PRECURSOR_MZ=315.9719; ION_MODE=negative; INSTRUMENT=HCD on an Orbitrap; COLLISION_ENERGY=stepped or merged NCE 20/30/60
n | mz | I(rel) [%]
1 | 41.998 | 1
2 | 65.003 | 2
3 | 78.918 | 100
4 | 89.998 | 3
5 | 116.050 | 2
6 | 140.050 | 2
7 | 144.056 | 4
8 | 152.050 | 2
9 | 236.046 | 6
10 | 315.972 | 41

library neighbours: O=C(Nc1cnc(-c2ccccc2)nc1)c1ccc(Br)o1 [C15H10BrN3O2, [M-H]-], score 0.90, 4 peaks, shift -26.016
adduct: [M-H]-
formula: C13H8BrN3O2
smiles: c1cc(Br)oc1C(=O)NN=Cc1ccc(C#N)cc1
